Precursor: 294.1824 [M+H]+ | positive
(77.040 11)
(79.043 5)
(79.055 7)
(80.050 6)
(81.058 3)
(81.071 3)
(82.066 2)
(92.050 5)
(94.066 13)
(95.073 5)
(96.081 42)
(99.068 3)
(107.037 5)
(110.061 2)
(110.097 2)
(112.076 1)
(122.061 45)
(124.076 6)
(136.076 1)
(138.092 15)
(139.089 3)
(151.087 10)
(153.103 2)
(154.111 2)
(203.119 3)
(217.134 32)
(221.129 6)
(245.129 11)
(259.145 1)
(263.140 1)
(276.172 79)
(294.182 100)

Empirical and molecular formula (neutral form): C15H23N3O3
Main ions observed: 276.172 C15H22N3O2+; 122.061 C7H8NO+; 96.081 C6H10N+
Structure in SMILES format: CNC(=O)CC1(O)CCCN(Cc2cccc(OC)n2)C1
Instrument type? Bruker timsTOF Pro 2
Collision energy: 20/40/60 eV combined
CCS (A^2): 166.6
